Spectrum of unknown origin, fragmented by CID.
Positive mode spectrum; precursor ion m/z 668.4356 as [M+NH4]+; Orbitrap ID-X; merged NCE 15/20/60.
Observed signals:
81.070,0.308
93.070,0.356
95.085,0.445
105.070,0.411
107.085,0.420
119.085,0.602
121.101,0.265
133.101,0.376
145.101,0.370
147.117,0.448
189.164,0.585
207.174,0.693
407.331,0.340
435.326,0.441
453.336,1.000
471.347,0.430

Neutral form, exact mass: 650.4030. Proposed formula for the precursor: C36H62NO10+. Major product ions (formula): 471.347 C30H47O4+, 453.336 C30H45O3+, 435.326 C30H43O2+, 207.174 C14H23O+, 189.164 C14H21+, 147.117 C11H15+, 119.085 C9H11+, 95.085 C7H11+. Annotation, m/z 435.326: C30H43O2+. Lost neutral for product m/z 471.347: C6H15NO6. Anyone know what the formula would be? C36H58O10. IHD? 8. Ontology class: Prenol lipids / Terpene glycosides. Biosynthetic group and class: Terpenoids / Triterpenoids / Ursane and Taraxastane triterpenoids. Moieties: ester, alcohol, glycoside. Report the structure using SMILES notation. CC1CCC2(C(=O)OC3OC(CO)C(O)C(O)C3O)CCC3(C)C(=CCC4C5(C)CCC(O)C(C)(CO)C5CCC43C)C2C1(C)O. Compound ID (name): Pedunculoside. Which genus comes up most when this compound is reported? Ilex.
